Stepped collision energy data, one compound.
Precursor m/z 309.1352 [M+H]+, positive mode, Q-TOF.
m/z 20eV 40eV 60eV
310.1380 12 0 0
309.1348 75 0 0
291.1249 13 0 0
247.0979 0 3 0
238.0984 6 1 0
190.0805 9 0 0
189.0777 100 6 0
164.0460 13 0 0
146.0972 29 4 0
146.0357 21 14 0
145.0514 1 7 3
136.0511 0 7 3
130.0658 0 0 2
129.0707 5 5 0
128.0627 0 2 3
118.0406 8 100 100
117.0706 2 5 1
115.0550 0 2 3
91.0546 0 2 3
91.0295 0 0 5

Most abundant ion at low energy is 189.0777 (C9H9N4O+); at high energy it is 118.0406 (C6H4N3+).
1. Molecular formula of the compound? C17H16N4O2
2. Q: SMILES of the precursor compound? O=C(c1ccc2nc[nH]c2n1)N1CCOC(c2ccccc2)C1
